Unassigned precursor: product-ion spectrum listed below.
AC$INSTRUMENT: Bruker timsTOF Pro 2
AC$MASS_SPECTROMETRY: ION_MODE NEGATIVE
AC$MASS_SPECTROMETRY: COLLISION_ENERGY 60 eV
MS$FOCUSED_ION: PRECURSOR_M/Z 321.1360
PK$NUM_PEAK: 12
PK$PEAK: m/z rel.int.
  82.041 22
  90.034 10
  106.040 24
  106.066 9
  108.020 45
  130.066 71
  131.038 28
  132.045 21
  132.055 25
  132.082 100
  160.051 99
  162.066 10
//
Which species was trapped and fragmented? [M-H]-. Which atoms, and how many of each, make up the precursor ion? C18H17N4O2-. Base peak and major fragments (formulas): 162.066 C8H8N3O-, 160.051 C8H6N3O-, 132.082 C9H10N-, 132.055 C7H6N3-, 132.045 C8H6NO-, 130.066 C9H8N-, 106.040 C5H4N3-, 90.034 C6H4N-. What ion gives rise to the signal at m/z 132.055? C7H6N3-. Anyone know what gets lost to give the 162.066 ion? C10H9NO. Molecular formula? C18H18N4O2. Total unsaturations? 12. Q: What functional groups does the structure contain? amide; benzene ring; pyrazole; pyrimidine. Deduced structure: O=c1c(CC(=O)Nc2ccc3c(c2)CCC3)c(C)[nH]c2ccnn12.
